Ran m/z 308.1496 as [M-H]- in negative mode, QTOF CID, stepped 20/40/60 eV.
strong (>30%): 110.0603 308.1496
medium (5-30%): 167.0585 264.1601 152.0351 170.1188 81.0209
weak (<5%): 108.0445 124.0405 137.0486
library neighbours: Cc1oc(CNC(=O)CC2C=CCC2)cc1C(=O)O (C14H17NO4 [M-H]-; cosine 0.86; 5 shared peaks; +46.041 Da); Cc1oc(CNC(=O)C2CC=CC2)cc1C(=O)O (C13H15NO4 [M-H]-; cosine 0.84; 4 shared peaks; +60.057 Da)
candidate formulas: C11H24ClN5O3 (+0.4 ppm), C16H23NO5 (-2.4 ppm), C20H23NS (+5.7 ppm), C17H19N5O (-6.7 ppm); 20 CHNOPSFCl formulas within 10 ppm
formula: C16H23NO5
fragments: 264.1601 C15H22NO3-, 170.1188 C9H16NO2-, 167.0585 C8H9NO3-, 152.0351 C7H6NO3-, 110.0603 C6H8NO-
smiles: Cc1oc(CNC(=O)COC2CCCC(C)C2)cc1C(=O)O
